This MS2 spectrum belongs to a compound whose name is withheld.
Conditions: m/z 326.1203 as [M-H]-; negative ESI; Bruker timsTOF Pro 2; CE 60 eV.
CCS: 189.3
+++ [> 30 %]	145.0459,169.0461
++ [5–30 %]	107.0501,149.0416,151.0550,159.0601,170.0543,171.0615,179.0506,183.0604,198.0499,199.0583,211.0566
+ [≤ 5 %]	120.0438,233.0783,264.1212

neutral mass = 327.1271
precursor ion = C19H17FNO3-
fragments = 211.0566 C14H8FO-, 198.0499 C13H7FO-, 179.0506 C13H7O-, 171.0615 C12H8F-, 145.0459 C10H6F-
formula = C19H18FNO3
rdbe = 11
groups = carboxylic acid; amide; benzene ring; piperidine; pyrrolidine; aryl fluoride
smiles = O=C(O)C1C2CN(C(=O)CCc3ccc(F)c4ccccc34)CC21
name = (1R,5S,6R)-3-[3-(4-fluoronaphthalen-1-yl)propanoyl]-3-azabicyclo[3.1.0]hexane-6-carboxylic acid
